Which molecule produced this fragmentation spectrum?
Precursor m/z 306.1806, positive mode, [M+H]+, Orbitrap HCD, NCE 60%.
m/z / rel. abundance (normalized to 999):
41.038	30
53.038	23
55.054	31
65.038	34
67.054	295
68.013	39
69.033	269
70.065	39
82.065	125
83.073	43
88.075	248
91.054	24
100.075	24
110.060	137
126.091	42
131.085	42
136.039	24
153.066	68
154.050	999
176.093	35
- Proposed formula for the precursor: C16H24N3O3+
- Fragment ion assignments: 88.075 C4H10NO+, 69.033 C4H5O+, 67.054 C5H7+
- Which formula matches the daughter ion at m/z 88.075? C4H10NO+
- Neutral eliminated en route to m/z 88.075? C12H14N2O2
- Chemical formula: C16H23N3O3
- Which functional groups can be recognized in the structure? amide; tertiary amine; morpholine
- Enter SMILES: O=C(NCC1(N2CCOCC2)CCC1)c1cc(C2CC2)on1
